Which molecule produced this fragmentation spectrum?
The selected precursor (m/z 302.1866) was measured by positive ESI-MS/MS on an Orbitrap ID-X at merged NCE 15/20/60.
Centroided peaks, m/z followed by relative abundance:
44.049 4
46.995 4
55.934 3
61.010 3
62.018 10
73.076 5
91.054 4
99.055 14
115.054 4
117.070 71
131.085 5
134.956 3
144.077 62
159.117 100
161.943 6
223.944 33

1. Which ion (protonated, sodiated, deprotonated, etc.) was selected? [M+H]+
2. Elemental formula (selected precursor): C17H24N3O2+
3. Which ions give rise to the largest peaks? 159.117 C12H15+, 144.077 C5H10N3O2+, 131.085 C10H11+, 117.070 C9H9+, 115.054 C9H7+, 99.055 C4H7N2O+, 73.076 C3H9N2+, 44.049 C2H6N+
4. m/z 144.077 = C5H10N3O2+
5. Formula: C17H23N3O2
6. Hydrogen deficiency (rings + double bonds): 8
7. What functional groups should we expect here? lactam; urea; benzene ring; piperazine
8. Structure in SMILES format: CC1(C)CCC(NC(=O)N2CCNC(=O)C2)c2ccccc21
